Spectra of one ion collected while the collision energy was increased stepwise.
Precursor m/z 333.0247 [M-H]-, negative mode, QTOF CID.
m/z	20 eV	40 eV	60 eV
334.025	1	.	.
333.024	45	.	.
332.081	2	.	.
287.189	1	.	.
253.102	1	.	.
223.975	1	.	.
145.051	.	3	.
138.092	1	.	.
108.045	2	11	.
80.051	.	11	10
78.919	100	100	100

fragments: 108.045 C6H6NO-; 80.051 C5H6N-; 78.919 Br-
formula: C15H15BrN2O2
smiles: Cc1cccc(CNC(=O)c2ccn(C)c(=O)c2)c1Br
